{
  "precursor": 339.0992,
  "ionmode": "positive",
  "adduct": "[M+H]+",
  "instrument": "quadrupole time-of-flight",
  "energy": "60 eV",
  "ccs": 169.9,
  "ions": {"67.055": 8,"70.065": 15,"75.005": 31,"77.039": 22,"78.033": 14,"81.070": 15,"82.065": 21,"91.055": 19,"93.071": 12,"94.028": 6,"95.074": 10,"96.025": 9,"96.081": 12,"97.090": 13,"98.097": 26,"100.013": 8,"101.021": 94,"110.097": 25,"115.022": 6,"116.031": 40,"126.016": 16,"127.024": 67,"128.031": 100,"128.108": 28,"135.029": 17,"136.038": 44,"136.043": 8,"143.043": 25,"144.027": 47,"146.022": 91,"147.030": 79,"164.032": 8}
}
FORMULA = C13H17F3N2O3S
GROUPS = alcohol; sulfonamide; pyridine; piperidine; trifluoromethyl
NAME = (3-methyl-1-{[6-(trifluoromethyl)pyridin-3-yl]sulfonyl}piperidin-2-yl)methanol
SMILES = CC1CCCN(S(=O)(=O)c2ccc(C(F)(F)F)nc2)C1CO
